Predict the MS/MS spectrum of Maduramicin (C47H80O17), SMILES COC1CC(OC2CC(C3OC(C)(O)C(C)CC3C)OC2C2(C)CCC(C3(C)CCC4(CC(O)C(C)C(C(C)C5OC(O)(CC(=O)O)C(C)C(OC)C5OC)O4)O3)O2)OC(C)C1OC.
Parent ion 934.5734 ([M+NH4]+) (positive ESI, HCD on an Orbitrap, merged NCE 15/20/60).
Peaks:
S [30-100%]: 59.0488; 393.2634; 629.4039 | M [5-30%]: 109.0644; 109.1007; 181.1220; 551.3567; 647.4147
